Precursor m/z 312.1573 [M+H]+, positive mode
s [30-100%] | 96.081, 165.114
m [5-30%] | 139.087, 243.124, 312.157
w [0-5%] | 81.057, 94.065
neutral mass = 311.1495
formula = C15H17N7O
precursor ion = C15H18N7O+
smiles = c1ccc(-c2noc(CN3CCCC3Cn3cncn3)n2)nc1
name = 2-[5-({2-[(1H-1,2,4-triazol-1-yl)methyl]pyrrolidin-1-yl}methyl)-1,2,4-oxadiazol-3-yl]pyridine
instrument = Bruker timsTOF Pro 2
collision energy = 20/40/60 eV combined
ccs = 163.9
